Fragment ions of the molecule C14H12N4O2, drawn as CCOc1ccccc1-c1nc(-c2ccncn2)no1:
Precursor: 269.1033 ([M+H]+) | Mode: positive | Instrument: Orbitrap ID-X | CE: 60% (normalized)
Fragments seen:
**over 30%** 65.039,121.029
**5 to 30%** 79.029,91.055,93.034,93.070,95.049,103.055,111.045,121.065,122.035,131.050
**up to 5%** 52.018,80.050,120.045
